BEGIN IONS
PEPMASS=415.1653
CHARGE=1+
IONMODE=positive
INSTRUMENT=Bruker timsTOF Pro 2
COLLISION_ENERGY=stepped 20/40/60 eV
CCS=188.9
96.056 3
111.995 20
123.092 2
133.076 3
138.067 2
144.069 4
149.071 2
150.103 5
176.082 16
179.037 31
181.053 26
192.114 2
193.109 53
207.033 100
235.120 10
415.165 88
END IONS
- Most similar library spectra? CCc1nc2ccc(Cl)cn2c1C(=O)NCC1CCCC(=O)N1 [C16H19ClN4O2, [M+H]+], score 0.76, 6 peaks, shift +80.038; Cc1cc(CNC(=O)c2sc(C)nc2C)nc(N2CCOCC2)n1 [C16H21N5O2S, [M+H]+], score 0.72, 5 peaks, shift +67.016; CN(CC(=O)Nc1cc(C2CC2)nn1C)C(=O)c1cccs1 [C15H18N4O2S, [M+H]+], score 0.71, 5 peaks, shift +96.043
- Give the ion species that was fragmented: [M+H]+
- Candidate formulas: C22H26ClF3O2 (+1.6 ppm), C20H23ClN6O2 (+2.2 ppm), C15H23FN8O3S (-4.3 ppm), C10H26F3N6O6P (-5.6 ppm); 161 CHNOPSFCl formulas within 10 ppm
- Determine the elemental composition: C20H23ClN6O2
- formula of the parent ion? C20H24ClN6O2+
- Fragment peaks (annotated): 207.033 C10H8ClN2O+, 193.109 C9H13N4O+, 181.053 C9H10ClN2+, 179.037 C9H8ClN2+, 176.082 C9H10N3O+
- Can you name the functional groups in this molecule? amide; pyridine; piperidine; imidazole; pyrazole; aryl chloride
- Canonical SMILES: CCc1nc2ccc(Cl)cn2c1C(=O)N1CCCC(c2n[nH]cc2NC(C)=O)C1
- Putative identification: N-[3-(1-{6-chloro-2-ethylimidazo[1,2-a]pyridine-3-carbonyl}piperidin-3-yl)-1H-pyrazol-4-yl]acetamide
